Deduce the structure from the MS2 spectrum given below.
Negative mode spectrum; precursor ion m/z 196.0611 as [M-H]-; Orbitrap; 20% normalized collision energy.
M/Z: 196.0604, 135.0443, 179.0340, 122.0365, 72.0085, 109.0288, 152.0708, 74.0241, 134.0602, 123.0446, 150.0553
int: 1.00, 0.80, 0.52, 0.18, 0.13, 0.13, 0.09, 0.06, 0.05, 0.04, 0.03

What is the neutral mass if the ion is [M-H]-? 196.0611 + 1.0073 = 197.0684 Da.
How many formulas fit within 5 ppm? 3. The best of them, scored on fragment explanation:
C7H13F2NOS -1.1 ppm, 25%
C9H11NO4 -2.2 ppm, 100%
C10H12FNS +4.7 ppm, 0%
For C9H11NO4, m/z 135.0443 corresponds to C8H7O2-; C7H13F2NOS offers no such fragment.
Consensus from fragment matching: C9H11NO4 (-2.2 ppm error, RDBE 5).
Interpretation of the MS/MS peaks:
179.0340 C9H7O4-, loss of ammonia (H3N)
135.0443 C8H7O2-, loss of CH3NO2
122.0365 C7H6O2-, loss of C2H4NO2
109.0288 C6H5O2-, loss of C3H5NO2
72.0085 C2H2NO2-, loss of C7H8O2
This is Dl-dopa (C9H11NO4): NC(Cc1ccc(O)c(O)c1)C(=O)O
Why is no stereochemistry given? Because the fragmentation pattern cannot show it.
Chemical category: Organic acids and derivatives > Carboxylic acids and derivatives
Taxonomic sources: Mucuna pruriens, Vicia faba and others
